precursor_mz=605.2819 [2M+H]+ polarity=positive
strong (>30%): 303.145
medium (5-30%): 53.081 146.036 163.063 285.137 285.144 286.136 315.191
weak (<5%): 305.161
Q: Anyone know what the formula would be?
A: C15H18N4O3
Q: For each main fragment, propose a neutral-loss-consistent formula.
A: 303.145 C15H19N4O3+; 285.137 C15H17N4O2+; 163.063 C7H7N4O+; 146.036 C7H4N3O+
Q: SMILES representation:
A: CC1(NC(=O)c2cnn3cccnc23)CCCCC1C(=O)O
Q: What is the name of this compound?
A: 2-methyl-2-{pyrazolo[1,5-a]pyrimidine-3-amido}cyclohexane-1-carboxylic acid
Q: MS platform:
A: Bruker timsTOF Pro 2
Q: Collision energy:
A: 20/40/60 eV combined
Q: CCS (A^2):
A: 236.4
